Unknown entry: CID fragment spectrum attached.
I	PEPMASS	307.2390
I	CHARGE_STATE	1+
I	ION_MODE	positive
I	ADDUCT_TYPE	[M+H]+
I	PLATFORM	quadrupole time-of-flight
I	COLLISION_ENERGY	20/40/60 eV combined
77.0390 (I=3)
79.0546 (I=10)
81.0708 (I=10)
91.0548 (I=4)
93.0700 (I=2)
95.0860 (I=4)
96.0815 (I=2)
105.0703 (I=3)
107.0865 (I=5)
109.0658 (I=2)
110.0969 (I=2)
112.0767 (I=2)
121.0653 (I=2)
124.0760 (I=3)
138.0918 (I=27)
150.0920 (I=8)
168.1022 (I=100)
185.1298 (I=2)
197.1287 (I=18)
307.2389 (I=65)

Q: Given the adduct [M+H]+, what is the neutral mass? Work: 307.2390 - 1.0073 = 306.2317 Da.
Considering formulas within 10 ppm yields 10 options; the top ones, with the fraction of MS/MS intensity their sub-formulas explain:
C11H30N8S +1.0 ppm, 5%
C18H30N2O2 +3.3 ppm, 82%
C13H31ClN6 +6.0 ppm, 9%
C13H28F2N6 -8.6 ppm, 4%
C23H30 -9.9 ppm, 13%
C23H30 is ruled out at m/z 168.1022, a fragment that C18H30N2O2 explains as C9H14NO2+.
Going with C18H30N2O2 here - most fragments fit it, +3.3 ppm off, RDBE 5.
Main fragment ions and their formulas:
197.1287 C10H17N2O2+, loss of C8H14
168.1022 C9H14NO2+, loss of C9H17N
138.0918 C8H12NO+, loss of C10H19NO
81.0708 C6H9+, loss of C12H22N2O2
79.0546 C6H7+, loss of C12H24N2O2
Verdict: O=C(NCCC1=CCCCCC1)N1CCC2(CCOCC2)C1 (formula C18H30N2O2).
